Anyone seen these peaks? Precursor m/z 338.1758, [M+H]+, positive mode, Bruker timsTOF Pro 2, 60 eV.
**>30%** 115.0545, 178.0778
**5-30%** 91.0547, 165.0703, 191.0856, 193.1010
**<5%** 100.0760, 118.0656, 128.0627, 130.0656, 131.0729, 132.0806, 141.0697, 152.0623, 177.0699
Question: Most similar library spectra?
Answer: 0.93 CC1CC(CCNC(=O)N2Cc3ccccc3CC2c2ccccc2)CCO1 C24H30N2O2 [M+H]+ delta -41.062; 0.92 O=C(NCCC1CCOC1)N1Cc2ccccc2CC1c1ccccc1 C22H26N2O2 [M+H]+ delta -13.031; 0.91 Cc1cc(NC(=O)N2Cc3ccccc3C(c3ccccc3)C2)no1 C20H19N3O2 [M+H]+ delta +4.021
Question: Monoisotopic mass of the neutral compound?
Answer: 337.1678
Question: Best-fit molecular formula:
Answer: C21H23NO3
Question: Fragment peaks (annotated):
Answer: 193.1010 C15H13+, 191.0856 C15H11+, 178.0778 C14H10+, 165.0703 C13H9+, 130.0656 C9H8N+, 115.0545 C9H7+, 91.0547 C7H7+
Question: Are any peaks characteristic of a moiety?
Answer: 91.0547 = benzyl/tropylium
Question: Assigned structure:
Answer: CC(CC(=O)O)CC(=O)N1Cc2ccccc2C(c2ccccc2)C1
